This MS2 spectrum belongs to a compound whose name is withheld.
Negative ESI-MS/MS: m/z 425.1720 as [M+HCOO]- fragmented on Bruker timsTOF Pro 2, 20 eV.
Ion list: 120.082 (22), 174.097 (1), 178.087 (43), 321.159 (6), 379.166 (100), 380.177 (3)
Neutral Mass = 380.1736
Precursor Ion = C23H25N2O6-
Fragments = 379.166 C22H23N2O4-; 321.159 C20H21N2O2-; 178.087 C10H12NO2-; 120.082 C8H10N-
Neutral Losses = CH2O2 (formic acid from the adduct) to 379.166
Formula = C22H24N2O4
Rdbe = 12
Groups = amide, benzene ring, furan
Smiles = CNC(=O)COc1cccc(CC(=O)NC(C)c2oc3ccccc3c2C)c1
Name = N-methyl-2-[3-({[(1S)-1-(3-methyl-1-benzofuran-2-yl)ethyl]carbamoyl}methyl)phenoxy]acetamide
